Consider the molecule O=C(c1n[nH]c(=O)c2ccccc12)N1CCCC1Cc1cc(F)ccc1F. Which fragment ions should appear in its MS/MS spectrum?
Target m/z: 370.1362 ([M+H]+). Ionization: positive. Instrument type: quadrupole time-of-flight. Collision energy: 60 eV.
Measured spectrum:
90.0344:999[C6H4N+] 101.0204:24 117.0451:604[C7H5N2+] 127.0356:419[C7H5F2+] 133.0440:44[C9H6F+] 145.0401:879[C8H5N2O+] 153.0516:74[C9H7F2+] 173.0359:76[C9H5N2O2+]
